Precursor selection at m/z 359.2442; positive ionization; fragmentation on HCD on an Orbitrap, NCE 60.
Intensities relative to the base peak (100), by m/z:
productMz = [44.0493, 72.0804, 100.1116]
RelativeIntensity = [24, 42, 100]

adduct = [M+H]+
candidate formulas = C20H30N4O2 (+0.1 ppm), C20H38OS2 (+1.4 ppm), C19H34O6 (+3.9 ppm), C13H27FN10O (+4.4 ppm), C10H31FN10OS (-5.0 ppm); 16 CHNOPSFCl formulas within 5 ppm
formula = C20H30N4O2
smiles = CCCCc1nc2cc(C=CC(=O)NO)ccc2n1CCN(CC)CC
name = Pracinostat
